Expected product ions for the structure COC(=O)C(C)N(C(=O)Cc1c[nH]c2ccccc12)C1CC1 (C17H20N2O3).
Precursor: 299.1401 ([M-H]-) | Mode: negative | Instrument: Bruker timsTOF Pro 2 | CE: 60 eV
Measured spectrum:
<pre>
(116.051,35) (C8H6N-)
(128.050,38) (C9H6N-)
(130.062,14)
(130.067,15) (C9H8N-)
(140.048,11) (C10H6N-)
(142.061,9) (C7H10O3-)
(154.053,9) (C10H6N2-)
(154.061,8) (C8H10O3-)
(154.066,9)
(156.045,100) (C10H6NO-)
(166.065,21)
(197.072,11) (C12H9N2O-)
(211.050,25)
(211.056,8)
</pre>
